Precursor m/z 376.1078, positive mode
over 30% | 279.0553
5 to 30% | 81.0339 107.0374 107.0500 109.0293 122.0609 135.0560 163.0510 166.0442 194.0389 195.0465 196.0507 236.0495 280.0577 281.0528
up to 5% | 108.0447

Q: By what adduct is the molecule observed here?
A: [M+H]+
Q: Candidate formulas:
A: C16H17N5O4S (+1.1 ppm), C22H18NO3P (-5.1 ppm), C11H21ClF2N5O3P (-8.9 ppm); 124 CHNOPSFCl formulas within 10 ppm
Q: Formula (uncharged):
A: C16H17N5O4S
Q: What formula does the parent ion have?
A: C16H18N5O4S+
Q: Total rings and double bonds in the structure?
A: 11
Q: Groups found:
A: amide; imide; urea; thioether; furan
Q: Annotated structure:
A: Cc1occc1-c1nnc(SCC(=O)NC(=O)NCc2ccco2)n1C
Q: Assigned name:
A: 1-[(furan-2-yl)methyl]-3-(2-{[4-methyl-5-(2-methylfuran-3-yl)-4H-1,2,4-triazol-3-yl]sulfanyl}acetyl)urea
Q: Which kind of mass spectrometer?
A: Bruker timsTOF Pro 2
Q: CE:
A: stepped 20/40/60 eV
Q: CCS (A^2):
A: 191.6
